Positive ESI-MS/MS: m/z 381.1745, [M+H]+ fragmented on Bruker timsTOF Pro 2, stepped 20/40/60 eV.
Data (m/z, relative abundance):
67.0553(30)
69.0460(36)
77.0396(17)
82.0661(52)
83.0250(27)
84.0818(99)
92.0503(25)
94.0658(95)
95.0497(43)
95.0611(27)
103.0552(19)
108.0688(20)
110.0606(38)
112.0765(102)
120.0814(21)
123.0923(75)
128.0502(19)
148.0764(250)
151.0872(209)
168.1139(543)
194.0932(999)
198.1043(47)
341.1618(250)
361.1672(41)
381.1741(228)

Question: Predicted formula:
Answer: C18H22F2N4O3
Question: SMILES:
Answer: Cc1noc(C2CCN(C(=O)NCCc3ccccc3OC(F)F)CC2)n1
